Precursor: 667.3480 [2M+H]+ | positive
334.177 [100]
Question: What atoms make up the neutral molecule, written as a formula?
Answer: C17H23N3O4
Question: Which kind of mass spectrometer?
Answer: Bruker timsTOF Pro 2
Question: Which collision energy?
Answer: 20 eV
Question: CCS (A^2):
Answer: 247.5
